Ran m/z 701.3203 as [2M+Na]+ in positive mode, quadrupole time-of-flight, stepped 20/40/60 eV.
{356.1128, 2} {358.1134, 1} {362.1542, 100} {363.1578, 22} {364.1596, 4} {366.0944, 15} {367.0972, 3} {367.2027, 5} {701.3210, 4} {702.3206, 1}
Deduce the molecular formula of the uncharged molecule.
C18H23F2NO3
